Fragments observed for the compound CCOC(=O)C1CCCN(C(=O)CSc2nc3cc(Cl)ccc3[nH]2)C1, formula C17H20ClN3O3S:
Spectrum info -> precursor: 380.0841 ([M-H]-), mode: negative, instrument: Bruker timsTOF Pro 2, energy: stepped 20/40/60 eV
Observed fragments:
mz=145.994, rel_int=3, ion=C7H2N2S-
mz=151.007, rel_int=10, ion=C7H4ClN2-
mz=159.002, rel_int=8, ion=C8H3N2S-
mz=166.018, rel_int=8
mz=181.971, rel_int=68, ion=C7H3ClN2S-
mz=194.979, rel_int=75, ion=C8H4ClN2S-
mz=196.994, rel_int=3, ion=C8H6ClN2S-
mz=222.974, rel_int=86, ion=C9H4ClN2OS-
mz=260.060, rel_int=12
mz=306.102, rel_int=6
mz=380.084, rel_int=100, ion=C17H19ClN3O3S-
Collision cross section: 182.1
